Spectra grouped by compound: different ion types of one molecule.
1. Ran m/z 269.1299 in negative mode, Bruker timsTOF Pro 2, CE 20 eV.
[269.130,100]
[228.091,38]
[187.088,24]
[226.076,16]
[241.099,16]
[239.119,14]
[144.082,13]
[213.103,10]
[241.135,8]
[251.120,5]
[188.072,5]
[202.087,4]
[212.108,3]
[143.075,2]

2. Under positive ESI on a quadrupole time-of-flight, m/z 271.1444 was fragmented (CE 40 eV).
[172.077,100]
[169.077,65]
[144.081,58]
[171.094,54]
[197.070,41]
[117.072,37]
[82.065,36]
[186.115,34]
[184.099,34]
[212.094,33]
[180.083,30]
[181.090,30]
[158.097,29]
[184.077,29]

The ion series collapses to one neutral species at 270.1372 from 269.1299 as [M-H]-, 270.1371 from 271.1444 as [M+H]+.
Predicted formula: C16H18N2O2. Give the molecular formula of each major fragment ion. from the [M-H]- precursor, 241.099 C14H13N2O2-; 239.119 C15H15N2O-; 228.091 C13H12N2O2-; 226.076 C13H10N2O2-; 187.088 C11H11N2O-. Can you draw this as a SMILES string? CCc1cccc2[nH]c(C(=O)NC34COCC3C4)cc12.
